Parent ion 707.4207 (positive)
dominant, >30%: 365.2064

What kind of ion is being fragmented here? [2M+Na]+. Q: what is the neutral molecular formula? C18H26N6O. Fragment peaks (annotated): 365.2064 C18H26N6NaO+. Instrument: Bruker timsTOF Pro 2. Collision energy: stepped 20/40/60 eV. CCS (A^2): 271.4.
